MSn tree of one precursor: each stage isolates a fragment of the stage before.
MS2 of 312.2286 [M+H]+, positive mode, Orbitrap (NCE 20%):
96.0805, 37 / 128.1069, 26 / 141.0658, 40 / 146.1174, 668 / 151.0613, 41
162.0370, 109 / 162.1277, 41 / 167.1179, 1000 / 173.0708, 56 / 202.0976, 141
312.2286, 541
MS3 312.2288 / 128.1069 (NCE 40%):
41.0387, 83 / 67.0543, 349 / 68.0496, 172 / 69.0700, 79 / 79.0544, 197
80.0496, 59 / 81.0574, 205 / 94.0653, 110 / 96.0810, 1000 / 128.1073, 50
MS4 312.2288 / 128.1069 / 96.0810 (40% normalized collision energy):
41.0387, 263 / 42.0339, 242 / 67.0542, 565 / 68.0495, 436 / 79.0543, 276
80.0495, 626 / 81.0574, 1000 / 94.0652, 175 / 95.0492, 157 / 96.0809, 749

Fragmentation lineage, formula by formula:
C16H30N3O3+, minus C9H16N2O2 gives C7H14NO+, minus CH4O gives C6H10N+
Question: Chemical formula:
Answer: C16H29N3O3
Question: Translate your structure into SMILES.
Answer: COCC1(O)CCN(C(=O)NC2CCN(C3CC3)CC2)CC1
